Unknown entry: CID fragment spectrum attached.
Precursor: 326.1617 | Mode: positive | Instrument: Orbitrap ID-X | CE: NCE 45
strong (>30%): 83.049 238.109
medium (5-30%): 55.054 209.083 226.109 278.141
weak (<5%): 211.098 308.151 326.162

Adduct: [M+H]+
Formula: C17H19N5O2
Rdbe: 11
Groups: alcohol; aniline nitrogen; benzene ring; pyrazole; pyrimidine
Smiles: Cc1nc(NCC2(O)CCOC2)c2cnn(-c3ccccc3)c2n1
